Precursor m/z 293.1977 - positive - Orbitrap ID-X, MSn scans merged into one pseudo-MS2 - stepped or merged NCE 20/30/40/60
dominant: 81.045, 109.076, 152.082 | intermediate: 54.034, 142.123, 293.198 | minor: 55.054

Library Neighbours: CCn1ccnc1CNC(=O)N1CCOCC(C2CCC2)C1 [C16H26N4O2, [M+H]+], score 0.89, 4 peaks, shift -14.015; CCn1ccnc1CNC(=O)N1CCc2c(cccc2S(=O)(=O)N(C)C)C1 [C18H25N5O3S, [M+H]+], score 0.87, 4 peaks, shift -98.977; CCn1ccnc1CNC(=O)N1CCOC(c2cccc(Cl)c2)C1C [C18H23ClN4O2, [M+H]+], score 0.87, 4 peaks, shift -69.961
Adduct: [M+H]+
Formula: C15H24N4O2
Smiles: CCn1ccnc1CNC(=O)N1CC(C)(C)C2COCC21
